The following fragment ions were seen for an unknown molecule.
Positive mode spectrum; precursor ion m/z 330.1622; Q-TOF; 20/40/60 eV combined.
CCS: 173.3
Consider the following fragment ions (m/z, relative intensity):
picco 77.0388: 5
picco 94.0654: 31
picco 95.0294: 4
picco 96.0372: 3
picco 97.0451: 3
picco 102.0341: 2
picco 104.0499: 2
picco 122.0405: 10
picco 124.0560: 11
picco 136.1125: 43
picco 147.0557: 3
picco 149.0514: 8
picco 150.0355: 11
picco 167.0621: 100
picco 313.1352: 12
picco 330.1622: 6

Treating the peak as [M+H]+ leaves a neutral of 330.1622 - 1.0073 = 329.1549 Da.
Formula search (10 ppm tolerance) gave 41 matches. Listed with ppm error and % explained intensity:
C15H21F2N3O3 -0.5 ppm, 95%
C18H20FN3O2 +2.9 ppm, 100%
C13H21ClFN7 +5.5 ppm, 95%
Final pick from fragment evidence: C18H20FN3O2, at +2.9 ppm, RDBE 10.
Annotated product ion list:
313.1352 C18H18FN2O2+, loss of ammonia (H3N)
167.0621 C8H8FN2O+, loss of C10H13NO
150.0355 C8H5FNO+, loss of C10H16N2O
136.1125 C9H14N+, loss of C9H7FN2O2
124.0560 C7H7FN+, loss of C11H14N2O2
122.0405 C7H5FN+, loss of C11H16N2O2
94.0654 C6H8N+, loss of C12H13FN2O2
Q: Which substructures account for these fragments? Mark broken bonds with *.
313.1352 *C(=O)c1cc(NCC(=O)N(c2ccccc2)C(C)C)ccc1F
167.0621 *CNc1ccc(F)c(C(N)=O)c1
136.1125 *N(c1ccccc1)C(C)C
124.0560 *CNc1ccc(F)c(*)c1
The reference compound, CC(C)N(C(=O)CNc1ccc(F)c(C(N)=O)c1)c1ccccc1, has the formula C18H20FN3O2.
